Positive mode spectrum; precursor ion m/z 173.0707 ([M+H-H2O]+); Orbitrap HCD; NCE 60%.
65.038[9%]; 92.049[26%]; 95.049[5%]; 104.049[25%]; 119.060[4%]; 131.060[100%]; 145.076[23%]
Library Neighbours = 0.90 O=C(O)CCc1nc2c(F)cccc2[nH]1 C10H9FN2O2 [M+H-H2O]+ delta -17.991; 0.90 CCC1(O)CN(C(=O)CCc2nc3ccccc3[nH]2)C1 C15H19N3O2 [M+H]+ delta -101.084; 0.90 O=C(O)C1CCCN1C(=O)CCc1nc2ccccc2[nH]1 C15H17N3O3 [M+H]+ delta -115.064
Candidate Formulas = C10H10N2O2 (-1.3 ppm), C5H11ClN6 (+3.2 ppm)
Formula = C10H10N2O2
Neutral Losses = CO (carbon monoxide) to 145.076
Smiles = O=C(O)CCc1nc2ccccc2[nH]1
Name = Procodazole
